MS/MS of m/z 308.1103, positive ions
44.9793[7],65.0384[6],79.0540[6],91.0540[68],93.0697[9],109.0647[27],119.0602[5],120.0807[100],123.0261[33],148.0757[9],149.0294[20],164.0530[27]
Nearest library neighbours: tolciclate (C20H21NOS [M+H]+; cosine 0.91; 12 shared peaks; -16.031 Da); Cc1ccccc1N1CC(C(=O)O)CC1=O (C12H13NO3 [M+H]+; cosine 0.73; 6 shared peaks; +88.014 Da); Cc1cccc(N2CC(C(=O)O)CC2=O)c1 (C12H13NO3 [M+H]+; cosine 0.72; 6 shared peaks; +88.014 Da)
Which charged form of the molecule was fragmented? [M+H]+
Neutral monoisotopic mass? 307.1031
Which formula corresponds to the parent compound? C19H17NOS
Into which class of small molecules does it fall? Benzenoids / Naphthalenes
Elucidated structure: Cc1cccc(N(C)C(=S)Oc2ccc3ccccc3c2)c1
Common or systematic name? tolnaftate
Which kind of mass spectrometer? Orbitrap ID-X
CE: NCE 60
